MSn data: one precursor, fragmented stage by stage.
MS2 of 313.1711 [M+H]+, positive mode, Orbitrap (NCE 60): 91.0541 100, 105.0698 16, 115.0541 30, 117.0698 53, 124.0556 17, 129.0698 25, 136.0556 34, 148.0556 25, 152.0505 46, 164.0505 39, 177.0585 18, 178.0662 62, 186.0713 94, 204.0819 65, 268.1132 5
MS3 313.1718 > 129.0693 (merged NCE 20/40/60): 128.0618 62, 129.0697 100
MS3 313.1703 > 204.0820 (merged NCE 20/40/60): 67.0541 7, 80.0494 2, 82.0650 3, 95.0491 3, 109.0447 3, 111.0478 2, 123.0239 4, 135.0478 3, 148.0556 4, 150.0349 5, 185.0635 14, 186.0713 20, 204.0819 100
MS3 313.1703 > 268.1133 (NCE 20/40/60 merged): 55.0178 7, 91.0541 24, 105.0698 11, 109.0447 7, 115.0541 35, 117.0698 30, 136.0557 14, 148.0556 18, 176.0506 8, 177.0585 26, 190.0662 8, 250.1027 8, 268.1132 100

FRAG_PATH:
C19H22FN2O+ -(C9H13FN2O)-> C10H9+
C19H22FN2O+ -(C7H11N)-> C12H11FNO+
C19H22FN2O+ -(C2H7N)-> C17H15FNO+
Q: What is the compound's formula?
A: C19H21FN2O
Q: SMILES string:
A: NC(=O)c1c(F)cccc1N1CCC(Cc2ccccc2)CC1
